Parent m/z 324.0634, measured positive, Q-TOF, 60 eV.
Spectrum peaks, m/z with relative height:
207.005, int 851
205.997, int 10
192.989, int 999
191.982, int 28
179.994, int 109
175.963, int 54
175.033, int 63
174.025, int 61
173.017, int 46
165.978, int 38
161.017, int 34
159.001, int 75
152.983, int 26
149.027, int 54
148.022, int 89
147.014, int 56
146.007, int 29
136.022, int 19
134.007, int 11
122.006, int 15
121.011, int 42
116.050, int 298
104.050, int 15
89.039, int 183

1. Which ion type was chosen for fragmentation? [M+H]+
2. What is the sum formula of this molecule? C17H13N3S2
3. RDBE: 13
4. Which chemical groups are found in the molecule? nitrile, thioether, benzene ring, thiophene, pyrimidine
5. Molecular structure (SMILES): N#Cc1ccc(CSc2ncnc3sc4c(c23)CCC4)cc1
